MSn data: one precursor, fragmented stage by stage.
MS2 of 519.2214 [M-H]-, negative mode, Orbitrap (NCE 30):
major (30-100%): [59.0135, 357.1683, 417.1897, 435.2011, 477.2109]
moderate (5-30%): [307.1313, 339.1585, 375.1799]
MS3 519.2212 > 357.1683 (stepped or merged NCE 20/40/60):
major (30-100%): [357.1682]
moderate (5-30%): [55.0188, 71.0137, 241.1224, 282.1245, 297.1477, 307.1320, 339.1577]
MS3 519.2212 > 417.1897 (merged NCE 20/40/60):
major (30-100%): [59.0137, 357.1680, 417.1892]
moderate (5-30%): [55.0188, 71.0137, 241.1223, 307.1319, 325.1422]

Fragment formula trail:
C27H35O10- -(C6H10O5)-> C21H25O5-
C27H35O10- -(C4H6O3)-> C23H29O7-
Q: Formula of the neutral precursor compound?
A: C27H36O10
Q: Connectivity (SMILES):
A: COC(=O)C1(C)C(OC(C)=O)CC(OC(C)=O)C2(C)c3c(O)cc(C(C)C)cc3C(O)C(OC(C)=O)C12
